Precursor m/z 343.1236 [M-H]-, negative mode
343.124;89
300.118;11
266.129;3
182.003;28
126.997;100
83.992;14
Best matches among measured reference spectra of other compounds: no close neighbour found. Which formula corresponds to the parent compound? C17H20N4O2S. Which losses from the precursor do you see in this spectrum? CHNO (isocyanic acid) to 300.118. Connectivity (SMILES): CCC1Cc2ccccc2CN1C(=O)NCc1nc(C(N)=O)cs1. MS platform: Bruker timsTOF Pro 2. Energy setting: 20 eV. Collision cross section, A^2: 187.7.
